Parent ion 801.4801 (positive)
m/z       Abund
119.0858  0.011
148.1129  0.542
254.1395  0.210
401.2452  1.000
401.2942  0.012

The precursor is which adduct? [2M+H]+
Which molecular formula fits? C23H32N2O4
Give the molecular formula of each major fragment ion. 401.2452 C23H33N2O4+; 254.1395 C13H20NO4+; 148.1129 C10H14N+
Common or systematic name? 4-{3,8-dioxa-11-azaspiro[5.6]dodecane-11-carbonyl}-1-(2,4,6-trimethylphenyl)pyrrolidin-2-one
Tentative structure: Cc1cc(C)c(N2CC(C(=O)N3CCOCC4(CCOCC4)C3)CC2=O)c(C)c1
Instrument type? Bruker timsTOF Pro 2
Energy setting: 60 eV
Collision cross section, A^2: 286.7
